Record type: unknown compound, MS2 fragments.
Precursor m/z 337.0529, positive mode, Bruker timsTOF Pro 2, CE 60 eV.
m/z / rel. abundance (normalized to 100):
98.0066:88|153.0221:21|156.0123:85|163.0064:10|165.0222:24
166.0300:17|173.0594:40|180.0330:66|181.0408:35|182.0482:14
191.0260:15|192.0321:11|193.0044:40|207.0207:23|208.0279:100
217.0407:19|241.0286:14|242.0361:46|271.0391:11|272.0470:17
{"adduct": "[M+H]+", "precursor_ion": "C14H14ClN4O2S+", "formula": "C14H13ClN4O2S", "rdbe": "10", "groups": "amide; methoxy; benzene ring; imidazole; thiazole; aryl chloride", "smiles": "COCc1nc(C(=O)Nc2nc3cc(Cl)ccc3n2C)cs1", "name": "N-(5-chloro-1-methyl-1H-1,3-benzodiazol-2-yl)-2-(methoxymethyl)-1,3-thiazole-4-carboxamide"}
